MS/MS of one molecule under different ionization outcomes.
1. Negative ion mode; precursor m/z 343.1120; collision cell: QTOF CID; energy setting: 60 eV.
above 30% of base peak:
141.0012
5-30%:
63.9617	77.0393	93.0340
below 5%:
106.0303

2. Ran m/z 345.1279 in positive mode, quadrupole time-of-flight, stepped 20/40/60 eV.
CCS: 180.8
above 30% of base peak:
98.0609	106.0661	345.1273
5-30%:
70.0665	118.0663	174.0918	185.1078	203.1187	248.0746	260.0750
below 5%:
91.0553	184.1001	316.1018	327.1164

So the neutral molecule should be 344.1193 from 343.1120 as [M-H]-, 344.1206 from 345.1279 as [M+H]+.
1. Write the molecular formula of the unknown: C18H20N2O3S
2. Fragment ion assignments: from the [M+H]+ precursor, 260.0750 C14H14NO2S+; 248.0746 C13H14NO2S+; 118.0663 C8H8N+; 106.0661 C7H8N+; 98.0609 C5H8NO+
3. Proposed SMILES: N1CCC(C(=O)Nc2ccccc2CS(=O)(=O)c2ccccc2)C1
